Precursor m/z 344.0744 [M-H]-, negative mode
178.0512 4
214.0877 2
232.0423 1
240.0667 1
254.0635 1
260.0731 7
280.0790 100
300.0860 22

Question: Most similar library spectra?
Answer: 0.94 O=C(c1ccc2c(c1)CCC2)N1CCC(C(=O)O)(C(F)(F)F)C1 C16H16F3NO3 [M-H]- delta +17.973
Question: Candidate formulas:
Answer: C13H16F5NO2S (-1.5 ppm), C15H14F3NO5 (-2.1 ppm), C14H15N7S2 (-3.9 ppm), C12H14F2N5O3P (+4.2 ppm), C21H12FNO3 (+4.5 ppm); 86 CHNOPSFCl formulas within 10 ppm
Question: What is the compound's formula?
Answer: C15H14F3NO5
Question: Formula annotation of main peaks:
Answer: 300.0860 C14H13F3NO3-; 280.0790 C14H12F2NO3-; 260.0731 C14H11FNO3-; 178.0512 C9H8NO3-
Question: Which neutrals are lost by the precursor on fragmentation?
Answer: CO2 (carbon dioxide) to 300.0860
Question: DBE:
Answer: 8
Question: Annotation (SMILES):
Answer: O=C(c1ccc2c(c1)OCCO2)N1CCC(C(=O)O)(C(F)(F)F)C1
Question: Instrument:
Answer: Bruker timsTOF Pro 2
Question: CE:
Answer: 20 eV
Question: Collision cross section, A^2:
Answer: 178.9
